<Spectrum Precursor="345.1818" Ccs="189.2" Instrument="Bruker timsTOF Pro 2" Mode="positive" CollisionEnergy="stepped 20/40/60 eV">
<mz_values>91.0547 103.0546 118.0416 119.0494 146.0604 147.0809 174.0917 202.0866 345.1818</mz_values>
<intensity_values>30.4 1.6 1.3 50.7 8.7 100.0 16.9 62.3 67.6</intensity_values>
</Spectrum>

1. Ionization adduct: [M+H]+
2. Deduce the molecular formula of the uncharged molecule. C19H24N2O4
3. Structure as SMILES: c1(CN2CCOC3COCCC32)coc(-c2ccc(OCC)cc2)n1
